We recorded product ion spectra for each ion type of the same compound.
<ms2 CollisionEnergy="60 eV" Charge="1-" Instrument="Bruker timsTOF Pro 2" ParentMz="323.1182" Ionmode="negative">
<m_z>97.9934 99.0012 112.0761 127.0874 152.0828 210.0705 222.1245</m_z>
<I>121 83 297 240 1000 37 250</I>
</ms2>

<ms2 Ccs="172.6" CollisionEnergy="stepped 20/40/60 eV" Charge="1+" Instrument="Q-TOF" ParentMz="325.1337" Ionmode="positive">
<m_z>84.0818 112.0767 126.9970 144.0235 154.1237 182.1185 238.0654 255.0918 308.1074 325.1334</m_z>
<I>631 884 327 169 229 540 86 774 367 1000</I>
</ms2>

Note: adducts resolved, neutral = 324.1255 from 323.1182 as [M-H]-, 324.1264 from 325.1337 as [M+H]+.
Formula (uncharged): C14H20N4O3S. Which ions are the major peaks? from the [M-H]- precursor, 210.0705 C9H12N3OS-, 127.0874 C6H11N2O-, 112.0761 C6H10NO-, 99.0012 C3H3N2S-. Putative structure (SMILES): CCCC(=O)N1CCCC(C(=O)Nc2nc(C(N)=O)cs2)C1.
